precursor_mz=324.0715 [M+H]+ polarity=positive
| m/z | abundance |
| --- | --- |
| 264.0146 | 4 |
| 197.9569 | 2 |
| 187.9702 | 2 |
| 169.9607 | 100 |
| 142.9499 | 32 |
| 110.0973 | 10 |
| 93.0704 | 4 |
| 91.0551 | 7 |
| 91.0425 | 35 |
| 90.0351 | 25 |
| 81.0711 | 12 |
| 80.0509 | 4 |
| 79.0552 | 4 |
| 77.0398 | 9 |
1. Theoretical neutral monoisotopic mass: 323.0633
2. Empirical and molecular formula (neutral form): C14H18BrN3O
3. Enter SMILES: Cc1ccc(Br)c(C(=O)N2CC3CCCC3(N)C2)n1
4. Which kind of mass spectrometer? Bruker timsTOF Pro 2
5. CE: 60 eV
6. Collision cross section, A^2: 163.4
